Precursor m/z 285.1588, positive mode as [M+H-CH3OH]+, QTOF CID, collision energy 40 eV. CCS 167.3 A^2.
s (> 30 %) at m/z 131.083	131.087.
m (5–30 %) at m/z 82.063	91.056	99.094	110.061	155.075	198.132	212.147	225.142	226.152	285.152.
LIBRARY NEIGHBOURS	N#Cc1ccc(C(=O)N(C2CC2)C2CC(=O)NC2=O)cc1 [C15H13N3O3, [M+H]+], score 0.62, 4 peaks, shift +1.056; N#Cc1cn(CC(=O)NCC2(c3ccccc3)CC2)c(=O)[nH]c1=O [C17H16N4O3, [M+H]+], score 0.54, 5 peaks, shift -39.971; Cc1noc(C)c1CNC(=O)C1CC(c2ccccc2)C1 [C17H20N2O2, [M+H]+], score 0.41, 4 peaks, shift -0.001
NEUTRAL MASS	316.1787
FORMULA	C18H24N2O3
FRAGMENTS	225.142 C15H17N2+; 212.147 C15H18N+; 155.075 C11H9N+; 131.087 C10H11+; 131.083 C5H11N2O2+; 110.061 C6H8NO+; 99.094 C5H11N2+; 91.056 C7H7+
GROUPS	amide; methoxy; benzene ring; pyrrolidine
SMILES	COCC1(C(N)=O)CCCN1C(=O)Cc1ccc2c(c1)CCC2
NAME	1-[2-(2,3-dihydro-1H-inden-5-yl)acetyl]-2-(methoxymethyl)pyrrolidine-2-carboxamide
